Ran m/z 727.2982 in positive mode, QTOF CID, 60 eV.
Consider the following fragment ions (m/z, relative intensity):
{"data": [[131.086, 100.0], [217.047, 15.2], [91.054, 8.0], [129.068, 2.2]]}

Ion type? [2M+H]+. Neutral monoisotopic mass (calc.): 363.1446. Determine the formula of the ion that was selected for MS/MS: C40H41F6N2O4+. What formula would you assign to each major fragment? 217.047 C10H8F3O2+; 131.086 C10H11+; 91.054 C7H7+. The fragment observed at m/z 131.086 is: C10H11+. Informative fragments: 91.054 = benzyl/tropylium. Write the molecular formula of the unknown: C20H20F3NO2. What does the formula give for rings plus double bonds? 10. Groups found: amide; benzene ring; trifluoromethyl. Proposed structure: O=C(NC(c1ccccc1)C1CC1)c1ccc(COCC(F)(F)F)cc1. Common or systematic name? N-[cyclopropyl(phenyl)methyl]-4-[(2,2,2-trifluoroethoxy)methyl]benzamide.
